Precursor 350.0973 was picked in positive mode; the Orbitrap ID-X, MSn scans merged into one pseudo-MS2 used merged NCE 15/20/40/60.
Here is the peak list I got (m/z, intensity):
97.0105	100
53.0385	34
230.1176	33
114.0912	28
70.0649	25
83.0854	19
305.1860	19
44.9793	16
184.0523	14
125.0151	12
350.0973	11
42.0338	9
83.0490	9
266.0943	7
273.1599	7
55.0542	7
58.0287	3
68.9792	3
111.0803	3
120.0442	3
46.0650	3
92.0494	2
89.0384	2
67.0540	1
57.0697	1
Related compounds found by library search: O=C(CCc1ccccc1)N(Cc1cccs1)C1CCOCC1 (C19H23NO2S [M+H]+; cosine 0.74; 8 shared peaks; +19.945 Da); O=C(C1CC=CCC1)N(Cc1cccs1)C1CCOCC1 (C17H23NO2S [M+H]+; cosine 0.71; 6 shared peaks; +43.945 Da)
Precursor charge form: [M+H]+
Monoisotopic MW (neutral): 349.0903
What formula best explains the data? C18H20ClNO2S
Peak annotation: 230.1176 C14H16NO2+; 184.0523 C9H11ClNO+; 125.0151 C7H6Cl+; 114.0912 C6H12NO+; 97.0105 C5H5S+; 83.0490 C5H7O+; 70.0649 C4H8N+; 53.0385 C4H5+
Translate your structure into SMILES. O=C(Cc1ccccc1Cl)N(Cc1cccs1)C1CCOCC1
